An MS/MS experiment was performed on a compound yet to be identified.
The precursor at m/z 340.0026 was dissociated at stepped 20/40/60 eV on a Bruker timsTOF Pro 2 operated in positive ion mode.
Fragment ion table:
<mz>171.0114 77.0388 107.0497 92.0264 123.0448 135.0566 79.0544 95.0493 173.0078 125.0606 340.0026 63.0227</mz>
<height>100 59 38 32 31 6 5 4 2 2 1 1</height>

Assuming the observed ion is [M+H]+, M is 340.0026 - 1.0073 = 338.9953 Da.
Mass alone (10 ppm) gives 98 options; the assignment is C10H8F3N3O3S2, error -1.8 ppm, RDBE 7.
The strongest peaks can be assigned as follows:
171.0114 C7H7O3S+, loss of C3H2F3N3S
107.0497 C7H7O+, loss of C3H2F3N3O2S2
95.0493 C6H7O+, loss of C4H2F3N3O2S2
79.0544 C6H7+, loss of C4H2F3N3O3S2
77.0388 C6H5+, loss of C4H4F3N3O3S2; phenyl
This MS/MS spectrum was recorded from COc1ccc(S(=O)(=O)Nc2nnc(C(F)(F)F)s2)cc1, which has the formula C10H8F3N3O3S2.
